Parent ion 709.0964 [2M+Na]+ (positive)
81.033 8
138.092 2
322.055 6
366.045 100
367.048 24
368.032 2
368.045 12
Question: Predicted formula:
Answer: C14H17NO5S2
Question: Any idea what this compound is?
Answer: 3-{[(furan-2-yl)methyl](propan-2-yl)sulfamoyl}-4-methylthiophene-2-carboxylic acid
Question: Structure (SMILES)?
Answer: Cc1csc(C(=O)O)c1S(=O)(=O)N(Cc1ccco1)C(C)C
Question: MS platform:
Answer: Bruker timsTOF Pro 2
Question: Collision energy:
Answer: 40 eV
Question: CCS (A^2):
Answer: 244.9
